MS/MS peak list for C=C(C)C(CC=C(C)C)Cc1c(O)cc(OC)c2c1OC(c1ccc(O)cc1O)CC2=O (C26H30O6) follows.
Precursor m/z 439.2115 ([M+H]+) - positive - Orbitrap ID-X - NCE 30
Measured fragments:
179.0339 100 [C9H7O4+]
197.0444 16
297.0759 7 [C17H13O5+]
303.1591 26 [C18H23O4+]
